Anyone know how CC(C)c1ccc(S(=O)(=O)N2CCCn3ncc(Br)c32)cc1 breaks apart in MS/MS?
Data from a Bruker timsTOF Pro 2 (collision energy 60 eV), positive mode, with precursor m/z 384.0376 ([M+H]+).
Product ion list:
strong (>30%): 145.9478 [C3H3BrN2+] 172.9585 199.9820 [C6H7BrN3+]
medium (5-30%): 118.9364 120.0562 [C6H6N3+] 121.0636 122.0705 [C6H8N3+] 171.9508 [C4H3BrN3+] 185.9668 [C5H5BrN3+]
weak (<5%): 95.0602 [C5H7N2+] 105.0447 [C6H5N2+] 158.9555 [C4H4BrN2+]
Collision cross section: 180.3
